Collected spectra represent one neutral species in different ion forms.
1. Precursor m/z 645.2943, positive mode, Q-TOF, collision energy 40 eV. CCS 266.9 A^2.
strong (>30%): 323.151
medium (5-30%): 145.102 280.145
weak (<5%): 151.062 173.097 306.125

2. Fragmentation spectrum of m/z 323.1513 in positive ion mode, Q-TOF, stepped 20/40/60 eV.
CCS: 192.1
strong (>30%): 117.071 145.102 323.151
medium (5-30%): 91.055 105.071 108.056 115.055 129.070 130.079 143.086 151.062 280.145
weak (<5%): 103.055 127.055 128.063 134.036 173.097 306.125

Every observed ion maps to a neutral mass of 322.1435 from 645.2943 as [2M+H]+; 322.1440 from 323.1513 as [M+H]+.
{"formula": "C18H18N4O2", "fragments": "from the [2M+H]+ precursor, 323.151 C18H19N4O2+; 280.145 C17H18N3O+; 151.062 C6H7N4O+; 145.102 C11H13+", "smiles": "n1oc(C2CCc3ccccc3CC2)nc1-c1cc(C(N)=O)c[nH]1"}
